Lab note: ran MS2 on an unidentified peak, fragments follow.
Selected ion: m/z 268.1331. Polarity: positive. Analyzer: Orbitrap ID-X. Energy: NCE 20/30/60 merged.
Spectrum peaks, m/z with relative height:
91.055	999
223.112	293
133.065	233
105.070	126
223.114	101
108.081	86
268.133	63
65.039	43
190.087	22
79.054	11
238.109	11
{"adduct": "[M+H]+", "neutral_mass": "267.1259", "precursor_ion": "C17H18NO2+", "fragments": "223.112 C16H15O+, 133.065 C9H9O+, 108.081 C7H10N+, 105.070 C8H9+, 91.055 C7H7+", "neutral_losses": "CH3NO (formamide (or NH3 + CO)) to 223.112", "diagnostic_ions": "91.055 = benzyl/tropylium", "formula": "C17H17NO2", "rdbe": "10", "groups": "amide, benzene ring", "smiles": "c1cccc2c1C(C(=O)NCc1ccccc1)CCO2"}
